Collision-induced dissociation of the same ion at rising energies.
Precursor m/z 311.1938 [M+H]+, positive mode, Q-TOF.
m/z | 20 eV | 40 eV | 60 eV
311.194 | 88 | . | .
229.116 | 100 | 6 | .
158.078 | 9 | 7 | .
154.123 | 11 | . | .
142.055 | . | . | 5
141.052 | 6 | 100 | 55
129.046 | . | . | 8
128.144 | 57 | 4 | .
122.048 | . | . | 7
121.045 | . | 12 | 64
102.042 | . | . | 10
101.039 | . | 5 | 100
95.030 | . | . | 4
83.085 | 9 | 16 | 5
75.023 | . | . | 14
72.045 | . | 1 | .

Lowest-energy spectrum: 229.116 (C11H15F2N2O+) on top. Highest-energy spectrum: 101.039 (C8H5+) on top.
{"formula": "C17H24F2N2O", "smiles": "Fc1cccc(F)c1CCNC(=O)N(CC)C1CCCCC1", "name": "3-cyclohexyl-1-[2-(2,6-difluorophenyl)ethyl]-3-ethylurea"}
